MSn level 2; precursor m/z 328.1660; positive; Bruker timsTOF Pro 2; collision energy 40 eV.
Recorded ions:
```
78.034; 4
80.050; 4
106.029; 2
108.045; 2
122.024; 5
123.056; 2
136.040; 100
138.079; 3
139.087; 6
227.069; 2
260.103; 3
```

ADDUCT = [M+H]+
NEUTRAL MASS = 327.1583
PRECURSOR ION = C18H22N3O3+
FRAGMENTS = 139.087 C7H11N2O+, 136.040 C7H6NO2+, 122.024 C6H4NO2+, 80.050 C5H6N+, 78.034 C5H4N+
FORMULA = C18H21N3O3
GROUPS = amide; methoxy; pyridine
SMILES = c1c(CNC(=O)c2cccnc2OC)ccnc1OC1CCCC1
